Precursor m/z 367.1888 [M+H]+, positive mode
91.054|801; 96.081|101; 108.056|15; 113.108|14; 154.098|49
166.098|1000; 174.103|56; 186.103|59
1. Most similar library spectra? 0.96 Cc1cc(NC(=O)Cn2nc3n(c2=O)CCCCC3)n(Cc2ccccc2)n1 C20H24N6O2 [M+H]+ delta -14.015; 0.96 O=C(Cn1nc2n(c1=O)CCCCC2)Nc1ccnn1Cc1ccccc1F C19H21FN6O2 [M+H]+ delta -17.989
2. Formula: C19H22N6O2
3. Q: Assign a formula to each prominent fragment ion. 186.103 C11H12N3+; 166.098 C8H12N3O+; 91.054 C7H7+
4. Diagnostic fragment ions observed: 91.054 = benzyl/tropylium
5. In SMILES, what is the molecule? c1(Cn2nccc2NC(=O)Cn2nc3n(c2=O)CCCCC3)ccccc1
6. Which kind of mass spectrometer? Bruker timsTOF Pro 2
7. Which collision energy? 40 eV
8. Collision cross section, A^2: 192.0
